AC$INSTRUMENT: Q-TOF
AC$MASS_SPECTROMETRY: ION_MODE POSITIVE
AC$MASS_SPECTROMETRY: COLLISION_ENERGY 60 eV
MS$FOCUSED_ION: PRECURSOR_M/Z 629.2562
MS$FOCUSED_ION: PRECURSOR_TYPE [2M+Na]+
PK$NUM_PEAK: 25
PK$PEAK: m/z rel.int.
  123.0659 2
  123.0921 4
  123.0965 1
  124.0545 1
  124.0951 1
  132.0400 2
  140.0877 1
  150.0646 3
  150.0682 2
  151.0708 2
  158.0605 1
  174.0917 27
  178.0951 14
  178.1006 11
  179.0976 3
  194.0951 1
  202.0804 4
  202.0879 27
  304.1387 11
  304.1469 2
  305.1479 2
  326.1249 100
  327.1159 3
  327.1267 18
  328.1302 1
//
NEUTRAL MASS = 303.1331
FORMULA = C14H17N5O3
FRAGMENTS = 178.0951 C7H13N3NaO+, 123.0921 C7H11N2+
SMILES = Cc1cc(C(=O)NC2CCCN(c3ncc[nH]c3=O)C2)on1
NAME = 3-methyl-N-[1-(3-oxo-3,4-dihydropyrazin-2-yl)piperidin-3-yl]-1,2-oxazole-5-carboxamide
